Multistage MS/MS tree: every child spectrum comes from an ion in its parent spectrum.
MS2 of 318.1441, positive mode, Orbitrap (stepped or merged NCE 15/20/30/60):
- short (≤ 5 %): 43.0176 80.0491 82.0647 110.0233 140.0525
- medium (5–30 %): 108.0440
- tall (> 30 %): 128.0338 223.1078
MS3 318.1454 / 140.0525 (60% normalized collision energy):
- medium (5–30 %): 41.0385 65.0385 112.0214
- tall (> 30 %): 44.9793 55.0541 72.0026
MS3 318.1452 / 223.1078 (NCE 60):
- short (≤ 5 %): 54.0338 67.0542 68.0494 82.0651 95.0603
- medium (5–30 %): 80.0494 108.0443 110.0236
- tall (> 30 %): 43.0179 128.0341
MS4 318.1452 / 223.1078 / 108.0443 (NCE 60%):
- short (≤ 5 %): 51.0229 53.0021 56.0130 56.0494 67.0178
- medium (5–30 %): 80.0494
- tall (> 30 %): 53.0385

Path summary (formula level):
C16H20N3O4+, minus C5H5NO gives C11H15N2O3+, minus C5H9NO2 gives C6H6NO+
adduct: [M+H]+
formula: C16H19N3O4
smiles: COC1CC(COc2cccnc2)N(C(=O)c2cc(C)on2)C1
name: 3-{[(2S,4R)-4-methoxy-1-(5-methyl-1,2-oxazole-3-carbonyl)pyrrolidin-2-yl]methoxy}pyridine
